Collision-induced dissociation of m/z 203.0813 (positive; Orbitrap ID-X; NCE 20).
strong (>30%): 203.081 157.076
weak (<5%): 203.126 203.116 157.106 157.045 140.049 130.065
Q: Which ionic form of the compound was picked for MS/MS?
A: [M+H]+
Q: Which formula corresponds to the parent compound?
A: C11H10N2O2
Q: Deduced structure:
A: O=C(O)Cn1ccc(-c2ccccc2)n1
Q: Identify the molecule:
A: (3-phenyl-1H-pyrazol-1-yl)acetic acid
